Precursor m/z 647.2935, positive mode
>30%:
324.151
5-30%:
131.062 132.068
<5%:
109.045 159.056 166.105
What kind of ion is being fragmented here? [2M+H]+
What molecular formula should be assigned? C19H18FN3O
Which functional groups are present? amide; benzene ring; pyridine; aryl fluoride
Predicted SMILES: O=C(Cc1c[nH]c2ncccc12)N(Cc1ccccc1F)C1CC1
MS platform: Bruker timsTOF Pro 2
Which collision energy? 60 eV
CCS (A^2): 245.4
